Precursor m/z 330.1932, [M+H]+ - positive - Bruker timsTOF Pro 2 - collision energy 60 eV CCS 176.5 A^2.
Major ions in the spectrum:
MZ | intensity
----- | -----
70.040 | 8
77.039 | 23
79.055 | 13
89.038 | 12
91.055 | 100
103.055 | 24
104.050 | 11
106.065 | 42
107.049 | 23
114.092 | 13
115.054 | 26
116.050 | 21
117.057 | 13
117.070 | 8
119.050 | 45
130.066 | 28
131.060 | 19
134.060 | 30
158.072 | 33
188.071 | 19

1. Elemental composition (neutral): C17H23N5O2
2. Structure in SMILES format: N(C(=O)c1cccc(CNC(=O)CCn2cncn2)c1)C(C)CC
3. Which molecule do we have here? N-(butan-2-yl)-3-{[3-(1H-1,2,4-triazol-1-yl)propanamido]methyl}benzamide
